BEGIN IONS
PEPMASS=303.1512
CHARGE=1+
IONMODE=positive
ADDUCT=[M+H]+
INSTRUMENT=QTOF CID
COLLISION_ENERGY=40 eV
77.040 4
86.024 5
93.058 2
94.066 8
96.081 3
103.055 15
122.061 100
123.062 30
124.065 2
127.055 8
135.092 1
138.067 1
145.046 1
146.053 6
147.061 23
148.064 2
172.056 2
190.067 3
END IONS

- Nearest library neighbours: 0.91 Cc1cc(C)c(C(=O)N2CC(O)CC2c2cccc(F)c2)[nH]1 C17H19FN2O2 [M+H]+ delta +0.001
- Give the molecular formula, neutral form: C17H19FN2O2
- Precursor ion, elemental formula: C17H20FN2O2+
- Fragment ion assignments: 147.061 C10H8F+, 146.053 C10H7F+, 86.024 C3H4NO2+
- Structural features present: amide; alcohol; benzene ring; pyrrolidine; aryl fluoride
- SMILES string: Cc1ccn(C)c1C(=O)N1CC(O)CC1c1cccc(F)c1
